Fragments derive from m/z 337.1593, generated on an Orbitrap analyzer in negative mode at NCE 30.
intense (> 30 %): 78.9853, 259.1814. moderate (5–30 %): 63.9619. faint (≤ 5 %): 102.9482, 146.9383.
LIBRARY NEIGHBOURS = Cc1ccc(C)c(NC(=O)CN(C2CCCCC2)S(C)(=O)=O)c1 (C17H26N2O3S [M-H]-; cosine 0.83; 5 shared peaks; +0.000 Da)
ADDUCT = [M-H]-
FORMULA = C17H26N2O3S
SMILES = CC(NC(=O)CN(C1CCCCC1)S(C)(=O)=O)c1ccccc1
